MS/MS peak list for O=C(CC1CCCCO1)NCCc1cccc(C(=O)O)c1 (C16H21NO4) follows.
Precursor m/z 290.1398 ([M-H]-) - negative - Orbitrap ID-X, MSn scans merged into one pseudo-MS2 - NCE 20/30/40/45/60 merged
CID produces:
mz 41.9981 abund 13 CNO- | mz 58.0293 abund 19 C2H4NO- | mz 91.0548 abund 9 C7H7- | mz 142.0869 abund 3 C7H12NO2- | mz 246.1494 abund 4 C15H20NO2- | mz 290.1393 abund 100 C16H20NO4-
